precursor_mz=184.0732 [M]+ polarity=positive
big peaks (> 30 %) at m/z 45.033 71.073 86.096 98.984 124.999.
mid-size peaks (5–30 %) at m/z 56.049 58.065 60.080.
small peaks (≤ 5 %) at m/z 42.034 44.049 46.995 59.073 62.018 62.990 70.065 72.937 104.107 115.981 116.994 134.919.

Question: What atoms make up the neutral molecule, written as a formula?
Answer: C5H15NO4P+
Question: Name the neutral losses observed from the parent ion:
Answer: H3O4P (phosphoric acid) to 86.096
Question: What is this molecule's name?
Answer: phosphocholine
Question: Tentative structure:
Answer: C[N+](C)(C)CCOP(=O)(O)O
Question: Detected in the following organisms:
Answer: Homo sapiens, Caenorhabditis elegans
Question: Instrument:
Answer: Orbitrap ID-X
Question: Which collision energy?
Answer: 60% (normalized)
